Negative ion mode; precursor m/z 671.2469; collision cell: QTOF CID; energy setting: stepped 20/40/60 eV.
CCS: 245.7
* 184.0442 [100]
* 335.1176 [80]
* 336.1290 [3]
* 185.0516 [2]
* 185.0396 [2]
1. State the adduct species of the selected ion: [2M-H]-
2. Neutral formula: C15H20N4O3S
3. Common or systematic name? 2-ethyl-N-{[5-(oxolan-3-yl)-4H-1,2,4-triazol-3-yl]methyl}benzene-1-sulfonamide
4. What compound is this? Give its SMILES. c1cccc(S(=O)(=O)NCc2nnc(C3CCOC3)[nH]2)c1CC
